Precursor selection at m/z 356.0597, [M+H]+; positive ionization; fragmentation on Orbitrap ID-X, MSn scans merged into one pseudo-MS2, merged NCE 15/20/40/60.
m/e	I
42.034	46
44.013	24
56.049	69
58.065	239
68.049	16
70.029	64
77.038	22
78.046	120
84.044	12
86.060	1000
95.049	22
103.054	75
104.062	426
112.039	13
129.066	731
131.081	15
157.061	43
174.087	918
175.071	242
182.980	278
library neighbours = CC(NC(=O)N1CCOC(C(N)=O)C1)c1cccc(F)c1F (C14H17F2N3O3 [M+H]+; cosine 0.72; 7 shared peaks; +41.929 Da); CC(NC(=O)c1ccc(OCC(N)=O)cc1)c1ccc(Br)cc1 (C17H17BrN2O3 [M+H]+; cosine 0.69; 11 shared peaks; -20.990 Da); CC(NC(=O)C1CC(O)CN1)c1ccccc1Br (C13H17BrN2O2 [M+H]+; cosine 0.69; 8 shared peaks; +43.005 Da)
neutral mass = 355.0532
formula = C14H18BrN3O3
precursor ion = C14H19BrN3O3+
rdbe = 7
smiles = CC(NC(=O)N1CCOC(C(N)=O)C1)c1ccc(Br)cc1
name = N4-[(1R)-1-(4-bromophenyl)ethyl]morpholine-2,4-dicarboxamide
